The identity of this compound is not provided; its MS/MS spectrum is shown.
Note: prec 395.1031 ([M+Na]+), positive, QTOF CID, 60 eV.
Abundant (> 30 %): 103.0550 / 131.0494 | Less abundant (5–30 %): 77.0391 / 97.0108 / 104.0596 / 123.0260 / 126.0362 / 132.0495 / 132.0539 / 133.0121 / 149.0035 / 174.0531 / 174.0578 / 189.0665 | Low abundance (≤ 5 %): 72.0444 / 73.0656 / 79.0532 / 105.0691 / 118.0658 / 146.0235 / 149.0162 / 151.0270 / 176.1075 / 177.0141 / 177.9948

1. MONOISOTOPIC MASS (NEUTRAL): 372.1144
2. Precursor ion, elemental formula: C19H20N2NaO4S+
3. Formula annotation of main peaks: 131.0494 C9H7O+; 123.0260 C7H7S+; 103.0550 C8H7+
4. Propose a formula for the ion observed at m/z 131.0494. C9H7O+
5. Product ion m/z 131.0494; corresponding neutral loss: C10H13N2NaO3S
6. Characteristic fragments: 77.0391 = phenyl
7. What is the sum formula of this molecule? C19H20N2O4S
8. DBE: 11
9. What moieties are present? carboxylic acid; amide; lactam; benzene ring; thiophene
10. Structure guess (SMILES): CN1C(=O)CC(C(=O)NCCc2ccc(C(=O)O)cc2)C1c1cccs1
